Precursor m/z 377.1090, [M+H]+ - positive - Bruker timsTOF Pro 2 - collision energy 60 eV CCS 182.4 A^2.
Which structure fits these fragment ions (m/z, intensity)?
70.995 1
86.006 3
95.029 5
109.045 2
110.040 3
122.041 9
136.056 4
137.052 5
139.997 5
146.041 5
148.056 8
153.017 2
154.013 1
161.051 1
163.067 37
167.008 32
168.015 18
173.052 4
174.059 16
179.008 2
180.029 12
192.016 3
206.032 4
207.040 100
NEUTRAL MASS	376.1005
FORMULA	C17H17FN4O3S
RDBE	11
GROUPS	amide; benzene ring; thiazole; aryl fluoride
SMILES	CC(=O)N(c1ccc(F)cc1)c1nc(Cn2c(C(C)C)noc2=O)cs1
